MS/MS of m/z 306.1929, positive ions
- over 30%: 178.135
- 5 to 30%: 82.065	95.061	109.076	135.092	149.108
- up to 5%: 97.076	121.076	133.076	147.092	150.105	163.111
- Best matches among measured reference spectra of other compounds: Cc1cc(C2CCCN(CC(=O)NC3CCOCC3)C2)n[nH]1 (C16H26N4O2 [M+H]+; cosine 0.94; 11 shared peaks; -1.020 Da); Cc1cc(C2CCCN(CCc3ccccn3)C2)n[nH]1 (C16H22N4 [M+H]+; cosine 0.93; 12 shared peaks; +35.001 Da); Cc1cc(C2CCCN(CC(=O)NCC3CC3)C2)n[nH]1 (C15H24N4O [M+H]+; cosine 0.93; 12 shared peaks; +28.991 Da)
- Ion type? [M+H]+
- Formula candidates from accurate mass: C15H23N5O2 (+1.5 ppm), C14H28ClN3O2 (-4.5 ppm), C10H23F4N5O (+5.7 ppm); 10 CHNOPSFCl formulas within 10 ppm
- Based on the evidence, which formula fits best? C15H23N5O2
- Product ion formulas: 178.135 C10H16N3+, 149.108 C9H13N2+, 147.092 C9H11N2+, 135.092 C8H11N2+, 109.076 C6H9N2+, 97.076 C5H9N2+, 95.061 C5H7N2+, 82.065 C5H8N+
- Functional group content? methoxy; tertiary amine; piperidine; pyrazole
- Give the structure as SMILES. COCCc1noc(CN2CCCC(c3cc(C)[nH]n3)C2)n1
- Which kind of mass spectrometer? Bruker timsTOF Pro 2
- Collision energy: 40 eV
- Collision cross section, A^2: 167.1
